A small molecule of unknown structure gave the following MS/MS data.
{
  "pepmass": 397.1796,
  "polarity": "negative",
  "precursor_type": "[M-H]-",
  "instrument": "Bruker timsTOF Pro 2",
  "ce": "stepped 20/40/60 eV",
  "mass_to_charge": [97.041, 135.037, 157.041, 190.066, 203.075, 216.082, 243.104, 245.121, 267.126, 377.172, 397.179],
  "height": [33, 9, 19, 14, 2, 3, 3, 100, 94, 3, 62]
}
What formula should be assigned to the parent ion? C20H22FN6O2-
Proposed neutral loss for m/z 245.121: C7H8N2O2
Chemical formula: C20H23FN6O2
Total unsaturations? 12
Structure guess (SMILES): Cc1noc(CCCC(=O)Nc2cc(-c3nnc4n3CCCCC4)ccc2F)n1
